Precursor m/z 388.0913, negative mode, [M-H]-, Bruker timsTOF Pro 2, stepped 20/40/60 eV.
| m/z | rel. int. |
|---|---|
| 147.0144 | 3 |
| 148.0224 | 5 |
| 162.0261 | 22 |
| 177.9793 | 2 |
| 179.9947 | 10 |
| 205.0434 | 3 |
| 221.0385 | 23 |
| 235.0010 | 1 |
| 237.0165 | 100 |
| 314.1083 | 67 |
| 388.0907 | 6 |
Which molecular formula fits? C17H19N5O2S2. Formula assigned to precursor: C17H18N5O2S2-. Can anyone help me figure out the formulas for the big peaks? 237.0165 C10H9N2OS2-; 162.0261 C8H6N2S-. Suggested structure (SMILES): Cc1cc(NC(=O)CSc2nc3sc4c(c3c(=O)n2C)CCC4)n(C)n1.
